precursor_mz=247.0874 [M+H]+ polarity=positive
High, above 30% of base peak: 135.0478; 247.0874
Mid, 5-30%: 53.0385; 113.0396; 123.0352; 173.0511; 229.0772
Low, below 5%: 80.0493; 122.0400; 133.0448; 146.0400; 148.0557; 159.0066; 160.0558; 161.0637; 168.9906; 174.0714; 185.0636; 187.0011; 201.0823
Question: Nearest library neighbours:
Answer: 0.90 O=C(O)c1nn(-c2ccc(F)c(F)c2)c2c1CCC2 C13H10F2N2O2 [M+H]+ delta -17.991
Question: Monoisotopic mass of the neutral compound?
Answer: 246.0805
Question: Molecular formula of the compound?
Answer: C13H11FN2O2
Question: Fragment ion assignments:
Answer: 229.0772 C13H10FN2O+; 173.0511 C10H6FN2+
Question: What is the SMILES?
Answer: O=C(O)c1nn(-c2cccc(F)c2)c2c1CCC2
Question: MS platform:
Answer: Orbitrap ID-X
Question: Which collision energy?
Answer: stepped or merged NCE 20/60
